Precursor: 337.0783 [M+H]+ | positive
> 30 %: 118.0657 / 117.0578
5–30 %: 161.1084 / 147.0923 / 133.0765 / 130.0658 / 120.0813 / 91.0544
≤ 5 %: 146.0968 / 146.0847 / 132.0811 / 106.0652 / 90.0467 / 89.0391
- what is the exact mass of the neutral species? 336.0699
- Neutral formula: C16H17ClN2O2S
- Which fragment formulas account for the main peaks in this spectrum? 118.0657 C8H8N+, 117.0578 C8H7N+, 91.0544 C7H7+
- Which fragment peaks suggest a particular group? 91.0544 = benzyl/tropylium
- Which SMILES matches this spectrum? CN1CCN(S(=O)(=O)c2cccc(Cl)c2)c2ccccc2C1
- Proper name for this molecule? 1-(3-chlorobenzenesulfonyl)-4-methyl-2,3,4,5-tetrahydro-1H-1,4-benzodiazepine
- Instrument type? Bruker timsTOF Pro 2
- CE: 60 eV
- Collision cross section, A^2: 171.0
